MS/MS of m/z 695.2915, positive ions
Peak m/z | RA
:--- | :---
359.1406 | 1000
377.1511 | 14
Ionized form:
[2M+Na]+
State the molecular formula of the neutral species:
C17H24N2O3S
Instrument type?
Bruker timsTOF Pro 2
CE:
20 eV
Collision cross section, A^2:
265.1
